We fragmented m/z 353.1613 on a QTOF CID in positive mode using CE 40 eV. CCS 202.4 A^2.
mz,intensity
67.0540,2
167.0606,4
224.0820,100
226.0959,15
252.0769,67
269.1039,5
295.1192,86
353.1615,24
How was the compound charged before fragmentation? [M+H]+. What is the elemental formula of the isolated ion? C19H21N4O3+. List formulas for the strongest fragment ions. 295.1192 C16H15N4O2+; 269.1039 C14H13N4O2+; 252.0769 C14H10N3O2+; 226.0959 C13H12N3O+; 224.0820 C13H10N3O+. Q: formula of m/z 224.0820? C13H10N3O+. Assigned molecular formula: C19H20N4O3. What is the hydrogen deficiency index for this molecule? 12. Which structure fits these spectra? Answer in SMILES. c1(-c2cnc3[nH]c(=O)n(C)c3c2)cccc(C(=O)NC2CC(C)(O)C2)c1.
